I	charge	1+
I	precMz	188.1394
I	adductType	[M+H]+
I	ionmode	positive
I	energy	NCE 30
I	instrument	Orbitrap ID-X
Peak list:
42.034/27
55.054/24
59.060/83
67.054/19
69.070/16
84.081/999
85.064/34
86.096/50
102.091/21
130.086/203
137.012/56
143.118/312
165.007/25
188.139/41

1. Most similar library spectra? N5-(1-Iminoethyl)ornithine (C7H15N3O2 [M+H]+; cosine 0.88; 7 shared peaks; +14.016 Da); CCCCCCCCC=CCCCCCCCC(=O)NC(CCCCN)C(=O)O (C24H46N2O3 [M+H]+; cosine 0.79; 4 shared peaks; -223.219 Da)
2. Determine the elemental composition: C8H17N3O2
3. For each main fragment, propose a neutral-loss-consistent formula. 143.118 C7H15N2O+, 130.086 C6H12NO2+, 86.096 C5H12N+, 84.081 C5H10N+, 59.060 C2H7N2+
4. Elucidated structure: CC(N)=NCCCCC(N)C(=O)O
